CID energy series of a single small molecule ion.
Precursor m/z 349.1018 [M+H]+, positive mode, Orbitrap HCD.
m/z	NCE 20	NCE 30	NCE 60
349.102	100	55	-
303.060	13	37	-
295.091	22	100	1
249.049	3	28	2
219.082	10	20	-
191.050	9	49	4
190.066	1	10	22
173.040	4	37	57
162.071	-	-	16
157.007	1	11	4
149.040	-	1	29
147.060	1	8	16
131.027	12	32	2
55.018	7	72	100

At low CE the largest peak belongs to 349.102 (C17H18FN2O3S+); by high CE, 55.018 (C3H3O+) is largest.
Assign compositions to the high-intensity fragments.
303.060 C15H12FN2O2S+, 295.091 C14H16FN2O2S+, 249.049 C12H10FN2OS+, 219.082 C13H12FO2+, 191.050 C11H8FO2+, 190.066 C11H9FNO+, 173.040 C11H6FO+, 162.071 C10H9FN+
Identify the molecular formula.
C17H17FN2O3S
Elucidated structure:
CCOC(=O)C1=C(C)N=C2SCCC(=O)N2C1c1cccc(F)c1
Identify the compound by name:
ethyl 6-(3-fluorophenyl)-8-methyl-4-oxo-3,4-dihydro-2H,6H-pyrimido[2,1-b][1,3]thiazine-7-carboxylate
